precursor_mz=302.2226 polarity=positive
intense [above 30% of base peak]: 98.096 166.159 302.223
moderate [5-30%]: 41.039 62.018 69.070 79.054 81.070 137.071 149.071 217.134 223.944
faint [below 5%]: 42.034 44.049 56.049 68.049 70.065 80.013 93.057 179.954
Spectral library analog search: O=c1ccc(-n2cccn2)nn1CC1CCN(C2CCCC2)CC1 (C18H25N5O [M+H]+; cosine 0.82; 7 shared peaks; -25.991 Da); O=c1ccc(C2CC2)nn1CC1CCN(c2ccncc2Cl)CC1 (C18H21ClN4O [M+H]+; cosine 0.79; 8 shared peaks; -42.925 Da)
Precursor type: [M+H]+
Which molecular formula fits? C18H27N3O
What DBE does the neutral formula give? 7
Connectivity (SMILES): O=c1ccc(C2CC2)nn1CC1CCN(C2CCCC2)CC1
Any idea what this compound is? 2-[(1-cyclopentylpiperidin-4-yl)methyl]-6-cyclopropyl-2,3-dihydropyridazin-3-one
Instrument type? Orbitrap ID-X, MSn scans merged into one pseudo-MS2
Energy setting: NCE 20/40/45/60 merged
